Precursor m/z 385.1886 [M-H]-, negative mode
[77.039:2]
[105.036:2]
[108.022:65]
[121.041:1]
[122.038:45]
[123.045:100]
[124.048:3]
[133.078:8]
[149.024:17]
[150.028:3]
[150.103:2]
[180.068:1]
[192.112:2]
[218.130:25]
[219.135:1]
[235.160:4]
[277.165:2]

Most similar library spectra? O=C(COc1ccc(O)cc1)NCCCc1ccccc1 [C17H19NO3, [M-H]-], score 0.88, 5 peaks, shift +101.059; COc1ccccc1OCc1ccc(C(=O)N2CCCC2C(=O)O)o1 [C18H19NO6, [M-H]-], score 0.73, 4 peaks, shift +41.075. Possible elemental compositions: C12H28ClFN8O3 (+0.5 ppm), C20H26N4O4 (+1.2 ppm), C18H31FN4S2 (-4.0 ppm), C10H24F6N8O (-4.8 ppm); 77 CHNOPSFCl formulas within 10 ppm. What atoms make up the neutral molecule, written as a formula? C20H26N4O4. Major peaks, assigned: 218.130 C12H16N3O-; 149.024 C8H5O3-; 123.045 C7H7O2-; 122.038 C5H4N3O-; 108.022 C4H2N3O-. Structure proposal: CC(C)NC(=O)c1cnn2c1CC(CNC(=O)COc1ccc(O)cc1)CC2. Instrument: Bruker timsTOF Pro 2. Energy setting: 40 eV. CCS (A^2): 186.9.
